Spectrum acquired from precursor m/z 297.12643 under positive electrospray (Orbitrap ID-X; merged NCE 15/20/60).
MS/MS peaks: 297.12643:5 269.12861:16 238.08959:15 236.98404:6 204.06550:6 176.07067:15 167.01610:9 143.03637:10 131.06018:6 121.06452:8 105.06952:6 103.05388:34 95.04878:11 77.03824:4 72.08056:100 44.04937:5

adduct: [M+H]+
precursor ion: C14H21N2O3S+
fragments: 238.08959 C12H16NO2S+, 167.01610 C8H7O2S+, 105.06952 C8H9+, 103.05388 C8H7+, 77.03824 C6H5+, 72.08056 C4H10N+, 44.04937 C2H6N+
diagnostic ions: 77.03824 = phenyl
formula: C14H20N2O3S
rdbe: 6
groups: amide, sulfonamide, benzene ring
smiles: C=Cc1ccc(S(=O)(=O)N(CCC)CC(=O)NC)cc1
